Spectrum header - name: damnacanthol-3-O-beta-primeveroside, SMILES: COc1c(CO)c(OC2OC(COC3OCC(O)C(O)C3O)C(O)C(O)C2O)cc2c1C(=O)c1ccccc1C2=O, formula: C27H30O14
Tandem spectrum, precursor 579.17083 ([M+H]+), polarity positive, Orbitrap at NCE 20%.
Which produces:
strong (>30%): 267.06543 285.07635
medium (5-30%): 255.06543 209.11745
